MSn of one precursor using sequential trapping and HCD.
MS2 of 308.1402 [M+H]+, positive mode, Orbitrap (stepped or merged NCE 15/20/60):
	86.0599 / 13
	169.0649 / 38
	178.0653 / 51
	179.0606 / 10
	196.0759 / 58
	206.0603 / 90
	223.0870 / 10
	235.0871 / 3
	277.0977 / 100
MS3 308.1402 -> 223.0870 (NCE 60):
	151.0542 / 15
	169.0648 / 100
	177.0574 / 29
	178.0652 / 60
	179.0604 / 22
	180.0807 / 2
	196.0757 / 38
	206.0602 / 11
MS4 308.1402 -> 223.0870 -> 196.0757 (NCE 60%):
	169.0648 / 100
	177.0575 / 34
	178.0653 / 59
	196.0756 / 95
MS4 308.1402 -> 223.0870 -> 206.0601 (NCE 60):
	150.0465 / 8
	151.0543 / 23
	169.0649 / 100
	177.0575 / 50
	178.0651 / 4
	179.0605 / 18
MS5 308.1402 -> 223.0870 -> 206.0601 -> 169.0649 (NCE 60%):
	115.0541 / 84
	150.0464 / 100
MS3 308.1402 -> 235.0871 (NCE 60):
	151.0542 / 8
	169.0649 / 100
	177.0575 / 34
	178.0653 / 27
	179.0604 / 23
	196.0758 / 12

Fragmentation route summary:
C18H18N3O2+ -(C4H7NO)-> C14H11N2O+ -(CHN)-> C13H10NO+
C18H18N3O2+ -(C4H7NO)-> C14H11N2O+ -(H3N)-> C14H8NO+
C18H18N3O2+ -(C3H7NO)-> C15H11N2O+
Provide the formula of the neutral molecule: C18H17N3O2
Enter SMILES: CNC(=O)CCNC(=O)c1ccccc1-c1ccccc1C#N
